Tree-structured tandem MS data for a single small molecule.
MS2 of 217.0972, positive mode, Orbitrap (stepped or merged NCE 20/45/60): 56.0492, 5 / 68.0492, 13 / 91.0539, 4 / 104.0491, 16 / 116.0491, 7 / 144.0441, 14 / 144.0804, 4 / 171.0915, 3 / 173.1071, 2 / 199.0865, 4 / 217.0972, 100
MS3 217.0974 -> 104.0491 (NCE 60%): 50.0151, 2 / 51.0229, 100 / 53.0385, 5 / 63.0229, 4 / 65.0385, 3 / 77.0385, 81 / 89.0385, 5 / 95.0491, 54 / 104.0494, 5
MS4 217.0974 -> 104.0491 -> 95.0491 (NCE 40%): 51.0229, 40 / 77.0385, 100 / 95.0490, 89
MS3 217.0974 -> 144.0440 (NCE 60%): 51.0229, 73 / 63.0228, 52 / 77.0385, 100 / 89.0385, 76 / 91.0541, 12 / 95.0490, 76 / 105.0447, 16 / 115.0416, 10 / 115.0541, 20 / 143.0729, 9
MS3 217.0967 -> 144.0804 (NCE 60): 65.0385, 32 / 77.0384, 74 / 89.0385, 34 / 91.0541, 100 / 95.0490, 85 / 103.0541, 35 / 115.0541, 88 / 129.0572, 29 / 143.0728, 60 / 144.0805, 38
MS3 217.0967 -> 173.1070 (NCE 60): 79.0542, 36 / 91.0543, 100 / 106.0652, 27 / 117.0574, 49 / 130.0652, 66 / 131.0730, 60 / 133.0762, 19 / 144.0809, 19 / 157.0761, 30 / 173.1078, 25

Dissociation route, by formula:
C12H13N2O2+ -(CO2)-> C11H13N2+
What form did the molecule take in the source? [M+H]+. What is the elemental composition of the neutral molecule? C12H12N2O2. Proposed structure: CCc1[nH]c(-c2ccccc2)nc1C(=O)O. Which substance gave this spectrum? 5-ethyl-2-phenyl-1H-imidazole-4-carboxylic acid.
